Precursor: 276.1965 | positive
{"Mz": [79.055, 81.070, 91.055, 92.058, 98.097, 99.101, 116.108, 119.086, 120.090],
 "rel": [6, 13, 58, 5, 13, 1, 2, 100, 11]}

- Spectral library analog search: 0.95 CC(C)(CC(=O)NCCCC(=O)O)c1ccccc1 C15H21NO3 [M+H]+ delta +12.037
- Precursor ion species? [M+H]+
- What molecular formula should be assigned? C17H25NO2
- Annotate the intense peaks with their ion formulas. 119.086 C9H11+; 98.097 C6H12N+; 81.070 C6H9+; 79.055 C6H7+
- What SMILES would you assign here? C1(O)CCCC1CNC(=O)CC(C)(C)c1ccccc1
- Which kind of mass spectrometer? Bruker timsTOF Pro 2
- CE: 40 eV
- Collision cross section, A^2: 168.3
